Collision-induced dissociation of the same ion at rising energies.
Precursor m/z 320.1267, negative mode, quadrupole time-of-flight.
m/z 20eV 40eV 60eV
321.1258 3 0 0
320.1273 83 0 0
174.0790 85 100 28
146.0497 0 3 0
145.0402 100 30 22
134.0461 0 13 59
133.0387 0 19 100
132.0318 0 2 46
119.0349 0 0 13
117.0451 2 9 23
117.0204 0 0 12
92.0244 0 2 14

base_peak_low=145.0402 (C8H5N2O-); base_peak_high=133.0387 (C7H5N2O-)
{"adduct": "[M-H]-", "fragments": "174.0790 C8H8N5-, 145.0402 C8H5N2O-, 134.0461 C5H4N5-, 133.0387 C7H5N2O-, 119.0349 C5H3N4-, 117.0451 C7H5N2-, 117.0204 C5HN4-", "formula": "C16H15N7O", "smiles": "O=c1[nH]c2ccc(CNc3ncnc4c3ncn4C3CC3)cc2[nH]1"}
